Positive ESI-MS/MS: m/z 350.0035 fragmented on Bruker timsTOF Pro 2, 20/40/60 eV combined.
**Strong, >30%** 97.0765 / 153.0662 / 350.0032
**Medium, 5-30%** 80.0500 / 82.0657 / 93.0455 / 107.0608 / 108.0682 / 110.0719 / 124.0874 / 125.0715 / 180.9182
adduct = [M+H]+
formula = C11H12ClN3O4S2
smiles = Cc1c(C(NS(=O)(=O)c2ccc(Cl)s2)C(=O)O)cnn1C
name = 2-(5-chlorothiophene-2-sulfonamido)-2-(1,5-dimethyl-1H-pyrazol-4-yl)acetic acid
